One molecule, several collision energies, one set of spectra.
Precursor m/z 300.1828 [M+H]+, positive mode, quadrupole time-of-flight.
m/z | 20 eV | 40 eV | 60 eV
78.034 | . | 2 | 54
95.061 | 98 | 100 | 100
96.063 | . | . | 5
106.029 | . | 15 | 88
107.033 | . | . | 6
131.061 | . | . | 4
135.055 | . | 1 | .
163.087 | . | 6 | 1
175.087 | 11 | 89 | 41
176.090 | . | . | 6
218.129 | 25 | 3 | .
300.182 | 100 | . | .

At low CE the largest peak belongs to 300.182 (C16H22N5O+); by high CE, 95.061 (C5H7N2+) is largest.
Question: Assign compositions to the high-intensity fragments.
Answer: 218.129 C12H16N3O+, 175.087 C10H11N2O+, 106.029 C6H4NO+, 95.061 C5H7N2+, 78.034 C5H4N+
Question: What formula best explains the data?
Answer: C16H21N5O
Question: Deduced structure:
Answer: N1(C(=O)c2ccncc2)CCCN(Cc2nccn2C)CC1
